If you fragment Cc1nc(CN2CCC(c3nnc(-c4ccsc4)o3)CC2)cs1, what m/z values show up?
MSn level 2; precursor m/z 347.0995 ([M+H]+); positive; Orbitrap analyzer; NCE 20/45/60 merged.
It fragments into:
mz & int & assignment \\
347.0994 & 100 & C16H19N4OS2+ \\
112.0214 & 86 & C5H6NS+ \\
70.9950 & 48 &  \\
130.0321 & 16 &  \\
82.0649 & 7 & C5H8N+ \\
44.9794 & 5 &  \\
